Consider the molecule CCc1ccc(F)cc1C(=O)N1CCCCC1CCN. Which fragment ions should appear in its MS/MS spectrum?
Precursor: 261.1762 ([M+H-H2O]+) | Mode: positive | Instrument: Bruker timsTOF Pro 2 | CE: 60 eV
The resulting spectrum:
135.0480:999 [C8H6FN+]
133.0451:846 [C9H6F+]
103.0541:581 [C8H7+]
77.0390:392 [C6H5+]
109.0450:379 [C7H6F+]
150.0716:320 [C9H9FN+]
245.1449:289 [C15H18FN2+]
231.1308:232 [C14H16FN2+]
123.0609:161 [C8H8F+]
148.0560:142 [C9H7FN+]
203.0994:138 [C12H12FN2+]
217.1133:129 [C13H14FN2+]
82.0649:114 [C5H8N+]
160.0556:113 [C10H7FN+]
151.0543:94
84.0815:87 [C5H10N+]
CCS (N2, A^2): 157.8
